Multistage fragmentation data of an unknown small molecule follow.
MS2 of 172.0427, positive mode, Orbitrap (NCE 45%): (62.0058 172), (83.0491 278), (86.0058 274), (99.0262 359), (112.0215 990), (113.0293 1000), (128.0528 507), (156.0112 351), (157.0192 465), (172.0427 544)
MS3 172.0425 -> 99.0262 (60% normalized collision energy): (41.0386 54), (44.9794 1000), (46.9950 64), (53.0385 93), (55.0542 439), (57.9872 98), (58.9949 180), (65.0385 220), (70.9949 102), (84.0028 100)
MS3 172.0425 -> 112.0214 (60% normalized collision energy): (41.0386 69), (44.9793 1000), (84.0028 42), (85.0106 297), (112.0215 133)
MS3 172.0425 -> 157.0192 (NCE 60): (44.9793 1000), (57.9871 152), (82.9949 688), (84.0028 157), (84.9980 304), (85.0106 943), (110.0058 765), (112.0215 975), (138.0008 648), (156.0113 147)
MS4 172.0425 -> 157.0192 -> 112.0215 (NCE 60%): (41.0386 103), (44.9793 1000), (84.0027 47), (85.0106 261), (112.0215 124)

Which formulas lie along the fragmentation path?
C7H10NO2S+ -(C2H4O2)-> C5H6NS+
C7H10NO2S+ -(CH3)-> C6H7NO2S+ -(CHO2)-> C5H6NS+
{"adduct": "[M+H]+", "formula": "C7H9NO2S", "smiles": "c1(C(=O)O)scnc1C(C)C"}
